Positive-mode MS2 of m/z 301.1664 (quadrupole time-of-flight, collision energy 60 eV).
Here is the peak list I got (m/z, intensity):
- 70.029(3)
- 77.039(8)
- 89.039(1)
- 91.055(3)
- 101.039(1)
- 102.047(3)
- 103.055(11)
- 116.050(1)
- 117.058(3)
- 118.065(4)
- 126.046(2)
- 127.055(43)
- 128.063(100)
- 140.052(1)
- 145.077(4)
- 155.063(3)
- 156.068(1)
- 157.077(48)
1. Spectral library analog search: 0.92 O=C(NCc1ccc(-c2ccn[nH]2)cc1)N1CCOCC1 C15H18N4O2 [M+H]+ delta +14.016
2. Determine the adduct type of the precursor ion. [M+H]+
3. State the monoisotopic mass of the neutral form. 300.1586
4. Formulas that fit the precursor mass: C16H20N4O2 (+1.7 ppm), C12H25FO7 (+2.3 ppm), C10H22F2N4O4 (-6.0 ppm); 26 CHNOPSFCl formulas within 10 ppm
5. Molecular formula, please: C16H20N4O2
6. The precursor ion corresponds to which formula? C16H21N4O2+
7. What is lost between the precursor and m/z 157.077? C6H12N2O2
8. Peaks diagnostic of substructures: 91.055 = benzyl/tropylium, 77.039 = phenyl
9. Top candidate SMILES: CC1COCCN1C(=O)NCc1ccc(-c2ccn[nH]2)cc1
